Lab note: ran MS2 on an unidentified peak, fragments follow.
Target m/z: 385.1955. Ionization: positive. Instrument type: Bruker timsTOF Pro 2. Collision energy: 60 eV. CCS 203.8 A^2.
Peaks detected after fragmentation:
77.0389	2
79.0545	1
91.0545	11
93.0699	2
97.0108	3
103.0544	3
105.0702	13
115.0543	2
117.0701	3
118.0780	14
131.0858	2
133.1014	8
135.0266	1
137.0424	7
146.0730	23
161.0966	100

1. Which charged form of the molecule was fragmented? [M+H]+
2. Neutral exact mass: 384.1871
3. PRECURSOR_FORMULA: C22H29N2O2S+
4. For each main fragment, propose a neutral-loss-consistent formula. 161.0966 C11H13O+, 146.0730 C10H10O+, 118.0780 C9H10+
5. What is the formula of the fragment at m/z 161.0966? C11H13O+
6. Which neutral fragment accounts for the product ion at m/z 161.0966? C11H16N2OS
7. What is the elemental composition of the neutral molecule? C22H28N2O2S
8. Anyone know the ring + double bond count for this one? 10
9. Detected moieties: amide; benzene ring; pyrrolidine; thiophene
10. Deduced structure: C1CC(c2cccs2)N(C(=O)CCNC(=O)c2ccc(C(C)(C)C)cc2)C1
